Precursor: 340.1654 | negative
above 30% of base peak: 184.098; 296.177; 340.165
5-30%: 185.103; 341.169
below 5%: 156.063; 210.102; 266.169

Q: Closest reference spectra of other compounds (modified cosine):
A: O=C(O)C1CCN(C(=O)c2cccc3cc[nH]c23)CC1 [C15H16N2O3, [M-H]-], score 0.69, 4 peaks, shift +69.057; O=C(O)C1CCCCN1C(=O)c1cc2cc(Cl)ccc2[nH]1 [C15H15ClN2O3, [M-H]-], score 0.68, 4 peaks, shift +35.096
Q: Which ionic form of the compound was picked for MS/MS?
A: [M-H]-
Q: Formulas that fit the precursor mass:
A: C16H27ClF3NO (-1.9 ppm), C19H23N3O3 (-3.7 ppm), C10H25FN7O3P (-4.0 ppm), C12H25F2N5O2S (+8.7 ppm), C9H24FN9O2S (-9.1 ppm); 39 CHNOPSFCl formulas within 10 ppm
Q: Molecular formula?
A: C19H23N3O3
Q: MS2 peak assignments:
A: 296.177 C18H22N3O-, 184.098 C9H14NO3-
Q: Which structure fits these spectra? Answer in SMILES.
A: O=C(O)CC1CN(Cc2cc(-c3ccccc3)n[nH]2)C2(CCC2)CO1
Q: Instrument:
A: Bruker timsTOF Pro 2
Q: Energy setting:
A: 20 eV
Q: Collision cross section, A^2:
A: 209.4
